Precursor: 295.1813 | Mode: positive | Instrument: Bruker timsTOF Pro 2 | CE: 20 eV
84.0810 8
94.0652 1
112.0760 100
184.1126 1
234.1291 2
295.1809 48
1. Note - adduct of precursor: [M+H]+
2. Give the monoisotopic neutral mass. 294.1732
3. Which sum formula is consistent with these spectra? C19H22N2O
4. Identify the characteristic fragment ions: 84.0810 = tetrahydropyridinium (piperidine type)
5. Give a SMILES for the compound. O=C(Nc1ccccc1Cc1ccccc1)C1CCNCC1
